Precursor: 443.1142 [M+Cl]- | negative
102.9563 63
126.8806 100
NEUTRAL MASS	408.1452
FORMULA	C20H25ClN2O5
INSTRUMENT	Orbitrap ID-X
COLLISION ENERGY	NCE 60%
